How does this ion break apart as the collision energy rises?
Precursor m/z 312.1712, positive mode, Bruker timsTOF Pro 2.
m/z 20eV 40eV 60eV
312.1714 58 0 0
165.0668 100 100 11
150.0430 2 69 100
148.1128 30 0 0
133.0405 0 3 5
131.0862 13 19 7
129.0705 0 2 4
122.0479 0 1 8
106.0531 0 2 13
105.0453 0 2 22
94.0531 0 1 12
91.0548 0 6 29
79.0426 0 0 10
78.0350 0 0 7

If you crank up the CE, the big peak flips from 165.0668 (C8H9N2O2+) to 150.0430 (C7H6N2O2+).
Question: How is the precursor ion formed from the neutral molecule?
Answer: [M+H]+
Question: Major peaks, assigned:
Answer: 165.0668 C8H9N2O2+, 150.0430 C7H6N2O2+, 148.1128 C10H14N+, 131.0862 C10H11+, 106.0531 C6H6N2+, 105.0453 C6H5N2+, 94.0531 C5H6N2+, 91.0548 C7H7+
Question: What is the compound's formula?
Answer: C18H21N3O2
Question: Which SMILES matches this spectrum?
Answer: C1CCC(c2ccccc2)N1C(=O)Nc1cc(C)cnc1OC
